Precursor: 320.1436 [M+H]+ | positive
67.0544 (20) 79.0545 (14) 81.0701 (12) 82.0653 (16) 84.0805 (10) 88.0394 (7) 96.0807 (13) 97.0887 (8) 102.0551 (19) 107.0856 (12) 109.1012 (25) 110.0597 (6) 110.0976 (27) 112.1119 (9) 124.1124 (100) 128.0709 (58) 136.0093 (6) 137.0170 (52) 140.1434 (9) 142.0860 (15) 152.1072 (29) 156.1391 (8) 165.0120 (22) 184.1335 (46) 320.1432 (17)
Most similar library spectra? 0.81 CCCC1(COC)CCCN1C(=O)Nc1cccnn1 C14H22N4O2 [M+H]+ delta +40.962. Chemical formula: C16H21N3O2S. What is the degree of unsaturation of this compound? 8. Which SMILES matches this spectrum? CCCC1(COC)CCCN1C(=O)c1nc2cnccc2s1. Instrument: Bruker timsTOF Pro 2. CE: 40 eV. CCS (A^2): 181.7.
